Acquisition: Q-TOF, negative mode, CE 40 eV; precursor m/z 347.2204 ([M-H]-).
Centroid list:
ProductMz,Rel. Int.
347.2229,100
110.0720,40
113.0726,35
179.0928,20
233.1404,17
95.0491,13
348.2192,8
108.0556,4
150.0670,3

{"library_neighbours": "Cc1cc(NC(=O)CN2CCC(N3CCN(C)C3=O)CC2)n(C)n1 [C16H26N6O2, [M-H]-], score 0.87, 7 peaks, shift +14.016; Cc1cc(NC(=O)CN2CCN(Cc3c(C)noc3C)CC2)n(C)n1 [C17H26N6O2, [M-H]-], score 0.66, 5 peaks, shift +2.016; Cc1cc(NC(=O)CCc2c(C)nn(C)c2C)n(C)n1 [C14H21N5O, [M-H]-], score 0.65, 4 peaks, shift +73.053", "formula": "C17H28N6O2", "groups": "amide; tertiary amine; urea; piperidine; pyrazole", "smiles": "CCN1CCN(C2CCN(CC(=O)Nc3cc(C)nn3C)CC2)C1=O"}
